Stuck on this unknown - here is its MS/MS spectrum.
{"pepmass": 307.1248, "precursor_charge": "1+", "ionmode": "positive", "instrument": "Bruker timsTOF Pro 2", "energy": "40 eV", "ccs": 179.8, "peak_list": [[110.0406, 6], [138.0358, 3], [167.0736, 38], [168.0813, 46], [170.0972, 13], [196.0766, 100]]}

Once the [M+H]+ adduct is accounted for, M = 307.1248 - 1.0073 = 306.1175 Da.
Mass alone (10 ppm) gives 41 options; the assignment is C19H15FN2O, error +2.2 ppm, RDBE 13.
My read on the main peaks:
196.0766 C13H10NO+, loss of C6H6FN
168.0813 C12H10N+, loss of C7H6FNO
138.0358 C7H5FNO+, loss of C12H11N
110.0406 C6H5FN+, loss of C13H11NO
Substructure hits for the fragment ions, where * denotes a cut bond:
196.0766 *C(=O)c1cccc(-c2ccccn2)c1C
168.0813 *c1cccc(-c2ccccn2)c1C
138.0358 *C(=O)Nc1cccc(F)c1
110.0406 *Nc1cccc(F)c1
Taken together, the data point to Cc1c(C(=O)Nc2cccc(F)c2)cccc1-c1ccccn1 (C19H15FN2O).
